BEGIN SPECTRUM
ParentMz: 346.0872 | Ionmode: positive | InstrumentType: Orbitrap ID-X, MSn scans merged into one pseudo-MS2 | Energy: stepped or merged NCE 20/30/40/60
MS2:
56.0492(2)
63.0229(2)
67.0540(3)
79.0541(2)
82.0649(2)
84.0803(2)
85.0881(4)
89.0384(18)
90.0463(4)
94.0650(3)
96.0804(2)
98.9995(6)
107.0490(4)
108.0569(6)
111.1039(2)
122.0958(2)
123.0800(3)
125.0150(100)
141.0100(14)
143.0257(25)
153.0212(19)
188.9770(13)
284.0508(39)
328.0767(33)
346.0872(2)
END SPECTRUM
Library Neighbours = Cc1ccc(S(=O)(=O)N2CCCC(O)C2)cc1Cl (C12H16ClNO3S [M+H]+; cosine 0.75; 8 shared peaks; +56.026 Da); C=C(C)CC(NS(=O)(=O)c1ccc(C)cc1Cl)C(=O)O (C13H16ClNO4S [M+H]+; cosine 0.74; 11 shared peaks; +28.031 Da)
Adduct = [M+H]+
Formula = C15H20ClNO4S
Neutral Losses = H2O (water) to 328.0767
Smiles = C1(CCC(=O)O)CCCN(S(=O)(=O)c2cc(Cl)ccc2C)C1
